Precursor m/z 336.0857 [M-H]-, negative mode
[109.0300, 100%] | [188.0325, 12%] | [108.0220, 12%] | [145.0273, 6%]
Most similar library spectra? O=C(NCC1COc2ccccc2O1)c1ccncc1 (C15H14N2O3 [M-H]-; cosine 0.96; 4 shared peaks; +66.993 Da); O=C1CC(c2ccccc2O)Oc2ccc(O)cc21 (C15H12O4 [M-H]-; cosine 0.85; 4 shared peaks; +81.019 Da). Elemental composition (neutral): C17H14F3NO3. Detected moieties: amide, benzene ring, trifluoromethyl. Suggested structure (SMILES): O=C(NCC1COc2ccccc2O1)c1ccc(C(F)(F)F)cc1. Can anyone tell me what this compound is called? N-[(2,3-dihydro-1,4-benzodioxin-2-yl)methyl]-4-(trifluoromethyl)benzamide. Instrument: Bruker timsTOF Pro 2. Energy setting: 40 eV. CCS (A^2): 177.5.
